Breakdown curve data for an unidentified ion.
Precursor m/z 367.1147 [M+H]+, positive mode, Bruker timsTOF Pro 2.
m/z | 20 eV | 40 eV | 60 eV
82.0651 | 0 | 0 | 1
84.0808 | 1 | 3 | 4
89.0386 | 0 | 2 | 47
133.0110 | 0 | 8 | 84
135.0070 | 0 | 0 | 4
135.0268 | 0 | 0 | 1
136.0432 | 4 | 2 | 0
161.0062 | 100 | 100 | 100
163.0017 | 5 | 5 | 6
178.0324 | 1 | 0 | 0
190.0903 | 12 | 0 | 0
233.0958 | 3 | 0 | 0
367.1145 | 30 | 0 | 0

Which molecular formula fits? C17H22N2O3S2. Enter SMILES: CCCS(=O)(=O)N1CCC(NC(=O)c2cc3ccccc3s2)CC1.
